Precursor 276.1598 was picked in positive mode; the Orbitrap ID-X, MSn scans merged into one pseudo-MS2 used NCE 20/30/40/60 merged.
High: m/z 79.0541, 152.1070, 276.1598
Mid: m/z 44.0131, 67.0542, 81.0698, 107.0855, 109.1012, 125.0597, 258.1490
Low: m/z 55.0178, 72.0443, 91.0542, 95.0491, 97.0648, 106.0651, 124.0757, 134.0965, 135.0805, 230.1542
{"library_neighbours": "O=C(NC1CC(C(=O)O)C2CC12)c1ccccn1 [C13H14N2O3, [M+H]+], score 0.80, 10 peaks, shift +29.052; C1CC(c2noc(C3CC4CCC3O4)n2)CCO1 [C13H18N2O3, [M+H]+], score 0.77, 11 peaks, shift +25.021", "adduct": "[M+H]+", "formula": "C16H21NO3", "precursor_ion": "C16H22NO3+", "fragments": "258.1490 C16H20NO2+, 152.1070 C9H14NO+, 125.0597 C7H9O2+, 109.1012 C8H13+, 107.0855 C8H11+, 79.0541 C6H7+, 67.0542 C5H7+, 44.0131 CH2NO+", "smiles": "O=C(O)C1CC=CC(NC(=O)C2CC3C=CC2CC3)C1"}
